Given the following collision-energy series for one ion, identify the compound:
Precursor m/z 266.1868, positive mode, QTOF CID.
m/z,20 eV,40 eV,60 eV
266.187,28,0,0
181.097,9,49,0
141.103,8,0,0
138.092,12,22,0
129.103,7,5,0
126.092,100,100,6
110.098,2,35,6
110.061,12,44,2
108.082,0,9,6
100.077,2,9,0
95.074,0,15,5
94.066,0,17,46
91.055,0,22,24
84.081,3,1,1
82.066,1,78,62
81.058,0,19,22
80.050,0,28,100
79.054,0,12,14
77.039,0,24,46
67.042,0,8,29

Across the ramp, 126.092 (C7H12NO+) is the base peak at the low end and 80.050 (C5H6N+) at the high end.
ADDUCT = [M+H]+
FORMULA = C14H23N3O2
NAME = 1-[(3,5-diethyl-1,2-oxazol-4-yl)methyl]-3-(3-methylcyclobutyl)urea
SMILES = CCc1noc(CC)c1CNC(=O)NC1CC(C)C1
